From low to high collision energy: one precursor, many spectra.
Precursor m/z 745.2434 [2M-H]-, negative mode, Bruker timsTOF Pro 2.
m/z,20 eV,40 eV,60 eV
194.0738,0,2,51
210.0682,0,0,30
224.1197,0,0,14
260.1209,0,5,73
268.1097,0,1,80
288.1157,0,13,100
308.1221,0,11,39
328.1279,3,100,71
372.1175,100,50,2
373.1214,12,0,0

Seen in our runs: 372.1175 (C16H17F3N3O4-) tops the low-energy scan, 288.1157 (C15H15FN3O2-) tops the high-energy scan.
fragments	372.1175 C16H17F3N3O4-; 328.1279 C15H17F3N3O2-; 288.1157 C15H15FN3O2-; 194.0738 C9H9FN3O-
formula	C16H18F3N3O4
smiles	CCc1oc(C(=O)NC(c2c(C)nn(C)c2C)C(F)(F)F)cc1C(=O)O
